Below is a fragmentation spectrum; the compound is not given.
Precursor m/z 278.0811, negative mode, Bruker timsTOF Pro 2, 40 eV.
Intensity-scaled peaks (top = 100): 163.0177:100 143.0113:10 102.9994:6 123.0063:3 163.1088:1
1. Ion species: [M-H]-
2. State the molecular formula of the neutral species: C12H13F4NO2
3. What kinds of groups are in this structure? amide; alcohol; benzene ring; trifluoromethyl; aryl fluoride
4. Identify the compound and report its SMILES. CCC(CO)NC(=O)c1ccc(F)cc1C(F)(F)F
